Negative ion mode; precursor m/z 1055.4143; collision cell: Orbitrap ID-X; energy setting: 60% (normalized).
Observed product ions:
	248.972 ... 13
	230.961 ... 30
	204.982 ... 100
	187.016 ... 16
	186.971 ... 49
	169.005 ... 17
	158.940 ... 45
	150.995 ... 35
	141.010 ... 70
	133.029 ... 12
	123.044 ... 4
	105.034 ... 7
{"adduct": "[M-H]-", "formula": "C52H74Cl2O18", "groups": "ester; lactone; phenol; alcohol; methoxy; benzene ring; aryl chloride", "name": "Fidaxomicin", "smiles": "CCc1c(Cl)c(O)c(Cl)c(O)c1C(=O)OC1C(C)OC(OCC2=CC=CCC(O)C(C)=CC(CC)C(OC3OC(C)(C)C(OC(=O)C(C)C)C(O)C3O)C(C)=CC(C)=CCC(C(C)O)OC2=O)C(OC)C1O"}
